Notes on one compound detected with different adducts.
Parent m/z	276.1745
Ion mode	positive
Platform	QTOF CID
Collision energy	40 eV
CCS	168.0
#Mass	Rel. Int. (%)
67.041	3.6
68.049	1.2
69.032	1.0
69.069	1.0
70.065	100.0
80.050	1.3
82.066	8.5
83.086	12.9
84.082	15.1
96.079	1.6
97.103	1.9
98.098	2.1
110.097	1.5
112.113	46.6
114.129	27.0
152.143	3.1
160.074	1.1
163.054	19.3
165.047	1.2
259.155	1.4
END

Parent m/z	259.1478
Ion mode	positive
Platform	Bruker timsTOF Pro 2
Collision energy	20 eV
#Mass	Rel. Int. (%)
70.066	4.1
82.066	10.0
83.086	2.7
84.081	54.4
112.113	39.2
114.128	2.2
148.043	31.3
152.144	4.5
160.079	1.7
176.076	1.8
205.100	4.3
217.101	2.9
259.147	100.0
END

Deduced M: 275.1672 from 276.1745 as [M+H]+; 275.1671 from 259.1478 as [M+H-NH3]+.
Question: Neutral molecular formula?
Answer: C12H25N3O2S
Question: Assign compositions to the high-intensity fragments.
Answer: from the [M+H-NH3]+ precursor, 205.100 C8H17N2O2S+; 148.043 C5H10NO2S+; 112.113 C7H14N+; 84.081 C5H10N+; 82.066 C5H8N+
Question: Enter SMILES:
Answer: CCC1CCN(S(=O)(=O)N(C)C2CC(N)C2)CC1
